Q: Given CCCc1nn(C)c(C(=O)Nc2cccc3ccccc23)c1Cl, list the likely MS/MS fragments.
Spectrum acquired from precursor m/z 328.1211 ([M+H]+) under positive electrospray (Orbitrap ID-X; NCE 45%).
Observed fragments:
**s (above 30% of base peak)** 117.0210 [C4H6ClN2+], 142.0647 [C10H8N+], 159.0679 [C7H12ClN2+], 185.0472 [C8H10ClN2O+]
**m (5-30%)** 170.0597 [C11H8NO+], 328.1213 [C18H19ClN3O+]
**w (below 5%)** 41.0384 [C3H5+], 43.0540 [C3H7+], 115.0538, 122.0596, 143.0002 [C5H4ClN2O+], 145.0647, 178.0866
